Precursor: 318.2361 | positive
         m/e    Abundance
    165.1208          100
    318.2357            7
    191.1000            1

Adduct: [M+H]+
Candidate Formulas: C18H33ClFN (+0.8 ppm), C16H29F2N3O (+3.0 ppm), C15H31N3O4 (-8.3 ppm); 7 CHNOPSFCl formulas within 10 ppm
Formula: C16H29F2N3O
Smiles: CC1(C)CCCCC1NC(=O)N1CCCN(CC(F)F)CC1
Instrument: Bruker timsTOF Pro 2
Collision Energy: 20 eV
Ccs: 176.3
